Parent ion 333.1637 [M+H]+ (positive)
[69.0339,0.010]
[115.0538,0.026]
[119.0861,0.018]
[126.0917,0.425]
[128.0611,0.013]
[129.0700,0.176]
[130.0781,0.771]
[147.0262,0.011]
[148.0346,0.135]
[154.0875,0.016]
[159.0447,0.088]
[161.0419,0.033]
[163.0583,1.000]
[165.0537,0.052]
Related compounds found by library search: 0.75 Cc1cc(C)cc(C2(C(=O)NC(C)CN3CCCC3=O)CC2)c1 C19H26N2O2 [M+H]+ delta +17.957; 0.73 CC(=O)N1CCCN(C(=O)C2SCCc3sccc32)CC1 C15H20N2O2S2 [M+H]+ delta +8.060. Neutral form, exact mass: 332.1558. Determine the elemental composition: C18H24N2O2S. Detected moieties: amide, lactam, thioether, benzene ring. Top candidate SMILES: CCC(C(=O)NC1CCSc2ccc(C)cc21)N1CCCC1=O. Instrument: Bruker timsTOF Pro 2. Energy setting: 40 eV. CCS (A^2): 180.6.
